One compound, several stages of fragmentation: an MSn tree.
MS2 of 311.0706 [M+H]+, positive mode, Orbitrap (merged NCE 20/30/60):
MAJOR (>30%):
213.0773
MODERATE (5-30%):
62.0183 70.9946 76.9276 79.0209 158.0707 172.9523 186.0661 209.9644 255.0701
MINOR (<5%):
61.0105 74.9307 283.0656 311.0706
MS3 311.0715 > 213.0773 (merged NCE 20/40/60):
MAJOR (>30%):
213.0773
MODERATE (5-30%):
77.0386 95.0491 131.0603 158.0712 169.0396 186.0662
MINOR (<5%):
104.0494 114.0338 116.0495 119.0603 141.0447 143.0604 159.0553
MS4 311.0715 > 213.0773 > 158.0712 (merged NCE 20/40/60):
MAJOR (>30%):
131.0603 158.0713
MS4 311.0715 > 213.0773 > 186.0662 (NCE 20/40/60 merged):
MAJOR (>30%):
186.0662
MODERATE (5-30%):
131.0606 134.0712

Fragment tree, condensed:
C14H11N6OS+ -(C3H2N2S)-> C11H9N4O+ -(C2HNO)-> C9H8N3+
C14H11N6OS+ -(C3H2N2S)-> C11H9N4O+ -(CHN)-> C10H8N3O+
FORMULA	C14H10N6OS
SMILES	c1snnc1Cn1cnc2c(cnn2-c2ccccc2)c1=O
